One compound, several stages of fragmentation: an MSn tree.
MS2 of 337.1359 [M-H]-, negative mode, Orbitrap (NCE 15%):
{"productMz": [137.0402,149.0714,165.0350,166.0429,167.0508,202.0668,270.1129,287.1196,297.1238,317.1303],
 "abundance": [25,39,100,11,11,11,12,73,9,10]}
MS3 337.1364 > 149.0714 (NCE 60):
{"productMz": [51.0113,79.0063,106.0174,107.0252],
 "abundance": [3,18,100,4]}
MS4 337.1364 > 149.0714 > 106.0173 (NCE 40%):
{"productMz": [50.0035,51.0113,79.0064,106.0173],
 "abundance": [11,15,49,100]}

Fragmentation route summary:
C17H19F2N2O3- -(C9H10F2O2)-> C8H9N2O- -(C3H7)-> C5H2N2O-
FORMULA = C17H20F2N2O3
SMILES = CC(C)N1C(=O)CCC1C(=O)NC1(c2c(F)cccc2F)COC1
